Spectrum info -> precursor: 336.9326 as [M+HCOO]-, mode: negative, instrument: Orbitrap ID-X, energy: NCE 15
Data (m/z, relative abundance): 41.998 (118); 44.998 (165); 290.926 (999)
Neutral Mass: 291.9345
Precursor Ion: C8H6IN2O5-
Fragments: 290.926 C7H4IN2O3-, 41.998 CNO-
Neutral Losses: CH2O2 (formic acid from the adduct) to 290.926
Diagnostic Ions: 41.998 = cyanate
Formula: C7H5IN2O3
Rdbe: 6
Class: Benzenoids > Benzene and substituted derivatives > Benzoic acids and derivatives
Groups: amide; nitro; benzene ring
Smiles: NC(=O)c1ccc(I)c([N+](=O)[O-])c1
Name: 4-Iodo-3-nitrobenzamide
